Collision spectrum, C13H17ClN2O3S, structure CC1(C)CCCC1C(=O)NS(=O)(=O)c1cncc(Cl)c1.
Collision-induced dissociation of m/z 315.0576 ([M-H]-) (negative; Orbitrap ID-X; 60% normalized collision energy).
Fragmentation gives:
big peaks (> 30 %)	111.9954 [C5H3ClN-] 127.9903
mid-size peaks (5–30 %)	41.9981 [CNO-] 92.0136 127.0063 140.1075 [C8H14NO-] 175.9571 [C5H3ClNO2S-]
small peaks (≤ 5 %)	63.9619 [O2S-] 65.0027 [C4HO-] 190.9681 [C5H4ClN2O2S-] 191.9521
